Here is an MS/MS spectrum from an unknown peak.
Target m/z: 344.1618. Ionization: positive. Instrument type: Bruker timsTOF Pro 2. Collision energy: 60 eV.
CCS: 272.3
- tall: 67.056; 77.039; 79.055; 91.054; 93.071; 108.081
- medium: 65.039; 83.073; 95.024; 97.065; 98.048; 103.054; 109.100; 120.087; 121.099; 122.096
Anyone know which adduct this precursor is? [M+H]+
Precursor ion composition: C15H26N3O4S+
Give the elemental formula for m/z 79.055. C6H7+
State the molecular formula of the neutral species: C15H25N3O4S
What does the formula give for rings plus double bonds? 5
SMILES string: CCOC1CC(NS(=O)(=O)c2c(N)noc2C)C12CCCCC2
Which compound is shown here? 3-amino-N-{3-ethoxyspiro[3.5]nonan-1-yl}-5-methyl-1,2-oxazole-4-sulfonamide
